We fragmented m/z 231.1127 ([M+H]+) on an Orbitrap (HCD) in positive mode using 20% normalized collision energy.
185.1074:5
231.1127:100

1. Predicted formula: C13H14N2O2
2. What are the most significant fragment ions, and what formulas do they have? 185.1074 C12H13N2+
3. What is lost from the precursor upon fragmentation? CH2O2 (formic acid (or H2O + CO)) to 185.1074
4. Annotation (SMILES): c1(C)nn(-c2ccccc2)c(C)c1CC(=O)O
